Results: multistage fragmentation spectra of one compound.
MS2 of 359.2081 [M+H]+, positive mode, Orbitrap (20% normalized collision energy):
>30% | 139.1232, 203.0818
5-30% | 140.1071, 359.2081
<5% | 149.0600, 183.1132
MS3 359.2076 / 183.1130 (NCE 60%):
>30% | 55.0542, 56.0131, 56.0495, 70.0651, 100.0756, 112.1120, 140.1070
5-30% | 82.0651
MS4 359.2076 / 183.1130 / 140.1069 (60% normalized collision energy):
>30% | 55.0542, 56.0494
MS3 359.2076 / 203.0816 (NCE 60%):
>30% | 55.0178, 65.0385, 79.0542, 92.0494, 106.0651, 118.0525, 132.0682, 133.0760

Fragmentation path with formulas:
C19H27N4O3+, minus C10H12N2O gives C9H15N2O2+, minus CHNO gives C8H14NO+
C19H27N4O3+, minus C8H16N2O gives C11H11N2O2+
Question: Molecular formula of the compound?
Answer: C19H26N4O3
Question: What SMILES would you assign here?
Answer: CC(CNC(=O)c1ccc2c(c1)NC(=O)CCN2C)N1CCCCC1=O
